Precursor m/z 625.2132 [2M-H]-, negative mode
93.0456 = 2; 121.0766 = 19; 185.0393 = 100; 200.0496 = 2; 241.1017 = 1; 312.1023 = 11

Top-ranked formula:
C13H19N3O4S
Ion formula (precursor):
C26H37N6O8S2-
Which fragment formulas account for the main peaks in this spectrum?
312.1023 C13H18N3O4S-, 185.0393 C7H9N2O2S-, 121.0766 C7H9N2-
Structure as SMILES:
CC1(C(=O)O)CCCN1S(=O)(=O)c1cnn(C2CCC2)c1
Instrument:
Bruker timsTOF Pro 2
Which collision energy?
60 eV
CCS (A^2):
232.2
